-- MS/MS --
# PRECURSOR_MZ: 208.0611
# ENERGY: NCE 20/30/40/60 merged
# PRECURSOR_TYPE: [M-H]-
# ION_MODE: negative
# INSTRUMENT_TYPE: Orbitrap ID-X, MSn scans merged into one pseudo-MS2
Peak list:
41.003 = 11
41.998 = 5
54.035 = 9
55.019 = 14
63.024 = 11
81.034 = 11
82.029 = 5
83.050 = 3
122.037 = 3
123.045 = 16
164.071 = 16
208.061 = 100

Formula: C10H11NO4
Diagnostic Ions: 41.998 = cyanate
Smiles: C(=O)(O)C1(NC(=O)c2occc2C)CC1
